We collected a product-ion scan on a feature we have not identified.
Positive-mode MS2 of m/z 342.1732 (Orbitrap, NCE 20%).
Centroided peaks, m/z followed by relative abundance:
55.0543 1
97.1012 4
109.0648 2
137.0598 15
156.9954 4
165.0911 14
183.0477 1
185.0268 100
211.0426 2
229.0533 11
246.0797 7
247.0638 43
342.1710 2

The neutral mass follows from [M+H]+ as 342.1732 - 1.0073 = 341.1659 Da.
Elemental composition C17H27NO4S (-0.5 ppm, RDBE 5), picked from 18 formulas within 5 ppm.
Fragment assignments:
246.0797 C10H16NO4S+, loss of C7H12
229.0533 C10H13O4S+, loss of C7H15N
185.0268 C8H9O3S+, loss of C9H19NO
165.0911 C10H13O2+, loss of C7H15NO2S
137.0598 C8H9O2+, loss of C9H19NO2S
The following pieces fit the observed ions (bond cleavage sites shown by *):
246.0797 *NS(=O)(=O)c1cc(OCC)ccc1OCC
229.0533 *S(=O)(=O)c1cc(OCC)ccc1OCC
165.0911 *c1cc(OCC)ccc1OCC
So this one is N-cycloheptyl-2,5-diethoxybenzenesulfonamide, C17H27NO4S, with SMILES CCOc1ccc(OCC)c(S(=O)(=O)NC2CCCCCC2)c1.
